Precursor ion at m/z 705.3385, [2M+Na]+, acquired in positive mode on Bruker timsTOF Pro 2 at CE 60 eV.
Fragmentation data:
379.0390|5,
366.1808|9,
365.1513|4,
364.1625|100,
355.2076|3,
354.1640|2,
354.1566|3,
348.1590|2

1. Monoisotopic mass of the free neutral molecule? 341.1739
2. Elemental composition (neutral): C19H23N3O3
